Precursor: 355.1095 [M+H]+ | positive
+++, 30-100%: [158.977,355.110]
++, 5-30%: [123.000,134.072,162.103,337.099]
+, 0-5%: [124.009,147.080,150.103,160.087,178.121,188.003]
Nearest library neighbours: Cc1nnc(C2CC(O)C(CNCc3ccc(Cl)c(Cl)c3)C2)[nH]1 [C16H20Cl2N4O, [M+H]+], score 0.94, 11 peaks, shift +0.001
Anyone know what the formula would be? C16H20Cl2N4O
Label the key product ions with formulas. 337.099 C16H19Cl2N4+; 188.003 C8H8Cl2N+; 162.103 C9H12N3+; 160.087 C9H10N3+; 158.977 C7H5Cl2+; 150.103 C8H12N3+; 134.072 C7H8N3+; 123.000 C7H4Cl+
Any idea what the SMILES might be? C(NCc1ccc(Cl)cc1Cl)C1CC(c2nnc(C)[nH]2)CC1O
MS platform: Bruker timsTOF Pro 2
Collision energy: stepped 20/40/60 eV
Collision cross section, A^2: 189.6
